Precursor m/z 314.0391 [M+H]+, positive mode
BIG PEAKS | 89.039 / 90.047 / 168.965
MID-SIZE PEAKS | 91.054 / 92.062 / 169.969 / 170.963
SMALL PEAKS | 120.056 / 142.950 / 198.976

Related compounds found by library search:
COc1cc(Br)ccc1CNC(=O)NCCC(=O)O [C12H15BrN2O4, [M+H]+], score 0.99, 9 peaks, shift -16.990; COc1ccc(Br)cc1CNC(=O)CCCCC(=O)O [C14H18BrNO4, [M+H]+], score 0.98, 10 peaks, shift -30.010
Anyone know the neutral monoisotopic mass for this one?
313.0314
Which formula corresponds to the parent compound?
C13H16BrNO3
Parent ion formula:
C13H17BrNO3+
Any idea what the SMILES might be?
COc1ccc(Br)cc1CN1CCCC1C(=O)O
Which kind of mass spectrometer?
Bruker timsTOF Pro 2
Energy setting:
60 eV
CCS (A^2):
159.9
